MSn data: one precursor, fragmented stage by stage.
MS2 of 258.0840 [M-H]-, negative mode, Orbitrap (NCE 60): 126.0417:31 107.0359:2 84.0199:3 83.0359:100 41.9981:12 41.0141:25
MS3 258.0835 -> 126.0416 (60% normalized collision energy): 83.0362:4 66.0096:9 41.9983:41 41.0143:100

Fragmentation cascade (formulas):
C8H12N5O5- -(C5H8O4)-> C3H4N5O-
{"formula": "C8H13N5O5", "name": "6-Amino-5-azacytidine", "smiles": "Nc1nc(N)n(C2OC(CO)C(O)C2O)c(=O)n1"}
